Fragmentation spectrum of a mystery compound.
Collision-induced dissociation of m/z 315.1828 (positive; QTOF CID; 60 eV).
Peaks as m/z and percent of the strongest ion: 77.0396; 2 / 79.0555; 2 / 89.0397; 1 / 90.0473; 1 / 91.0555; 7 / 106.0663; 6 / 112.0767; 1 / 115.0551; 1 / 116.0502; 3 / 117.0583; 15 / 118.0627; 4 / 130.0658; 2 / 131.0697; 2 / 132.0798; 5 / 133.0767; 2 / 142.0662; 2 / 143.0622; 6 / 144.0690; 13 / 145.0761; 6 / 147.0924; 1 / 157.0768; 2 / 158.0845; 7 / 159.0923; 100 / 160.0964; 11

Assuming [M+H]+, subtracting the adduct gives 315.1828 - 1.0073 = 314.1755 Da for the neutral.
10 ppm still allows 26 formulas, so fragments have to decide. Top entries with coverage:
C10H22N10S +1.8 ppm, 84%
C17H22N4O2 +4.0 ppm, 98%
C22H22N2 -8.8 ppm, 89%
C10H19FN10O +8.9 ppm, 87%
Anyone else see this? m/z 112.0767 fits C6H10NO+ from C17H22N4O2 but nothing from C22H22N2.
Highest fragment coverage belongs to C17H22N4O2, which deviates by +4.0 ppm and has RDBE 9.
MS2 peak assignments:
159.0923 C10H11N2+, loss of C7H12N2O2
158.0845 C10H10N2+, loss of C7H13N2O2
144.0690 C9H8N2+, loss of C8H15N2O2
117.0583 C8H7N+, loss of C9H16N3O2
91.0555 C7H7+, loss of C10H16N4O2
Pieces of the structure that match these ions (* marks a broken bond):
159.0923 *Cc1nc2cc(C)ccc2n1C
158.0845 *Cc1nc2cc(C)ccc2n1C
144.0690 *c1nc2cc(C)ccc2n1C
The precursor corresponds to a C17H22N4O2 species with structure Cc1ccc2c(c1)nc(CNC(=O)C1(C)CCC(=O)NC1)n2C.
